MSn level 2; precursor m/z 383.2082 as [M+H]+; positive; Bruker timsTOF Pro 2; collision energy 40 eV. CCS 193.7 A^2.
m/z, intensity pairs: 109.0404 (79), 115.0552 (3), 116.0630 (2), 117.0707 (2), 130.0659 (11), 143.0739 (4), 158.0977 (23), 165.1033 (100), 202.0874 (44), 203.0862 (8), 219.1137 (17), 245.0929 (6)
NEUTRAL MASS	382.2005
PRECURSOR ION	C21H27N4O3+
FRAGMENTS	202.0874 C12H12NO2+, 165.1033 C9H13N2O+, 109.0404 C5H5N2O+
FORMULA	C21H26N4O3
RDBE	11
GROUPS	amide, carbamate, benzene ring, pyrazole
SMILES	Cc1c(C(=O)N2CCc3c(cccc3N3CCOC3=O)C2)cnn1CC(C)C
